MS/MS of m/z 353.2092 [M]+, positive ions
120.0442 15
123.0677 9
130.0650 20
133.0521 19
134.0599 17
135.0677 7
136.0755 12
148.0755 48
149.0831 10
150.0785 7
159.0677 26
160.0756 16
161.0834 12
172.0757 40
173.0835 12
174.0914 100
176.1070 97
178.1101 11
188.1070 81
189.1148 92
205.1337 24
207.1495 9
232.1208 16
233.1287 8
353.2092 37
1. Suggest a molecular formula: C21H27N3O2
2. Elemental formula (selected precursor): C21H27N3O2+
3. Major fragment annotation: 189.1148 C12H15NO+; 188.1070 C12H14NO+; 176.1070 C11H14NO+; 174.0914 C11H12NO+; 148.0755 C9H10NO+
4. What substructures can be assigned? amide; methoxy; aniline nitrogen; benzene ring; pyrrolidine
5. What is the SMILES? COc1ccccc1N1CCC(CNC(=O)c2cc3c([nH]2)CCCC3)C1
6. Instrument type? Orbitrap ID-X, MSn scans merged into one pseudo-MS2
7. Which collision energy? NCE 20/30/40/60 merged
